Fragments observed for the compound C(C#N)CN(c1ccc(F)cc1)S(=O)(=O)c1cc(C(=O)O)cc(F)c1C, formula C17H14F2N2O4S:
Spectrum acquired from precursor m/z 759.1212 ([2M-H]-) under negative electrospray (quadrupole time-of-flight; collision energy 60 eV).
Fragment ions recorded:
- 110.041; 298
- 163.068; 1000
- 172.004; 47
- 173.009; 64
- 174.003; 922
- 227.027; 60
